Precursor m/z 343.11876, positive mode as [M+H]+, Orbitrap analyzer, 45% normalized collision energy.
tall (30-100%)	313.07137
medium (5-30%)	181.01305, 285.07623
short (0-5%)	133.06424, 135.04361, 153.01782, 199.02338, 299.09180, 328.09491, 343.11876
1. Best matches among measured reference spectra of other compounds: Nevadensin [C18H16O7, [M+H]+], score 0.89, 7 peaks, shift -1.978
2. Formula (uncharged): C19H18O6
3. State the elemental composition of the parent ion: C19H19O6+
4. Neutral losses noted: CH3 (a methyl radical) to 328.09491
5. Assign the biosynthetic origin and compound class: Shikimates and Phenylpropanoids; Flavonoids
6. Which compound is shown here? 6-Demethoxytangeretin
7. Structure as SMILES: COc1ccc(-c2cc(=O)c3c(OC)cc(OC)c(OC)c3o2)cc1
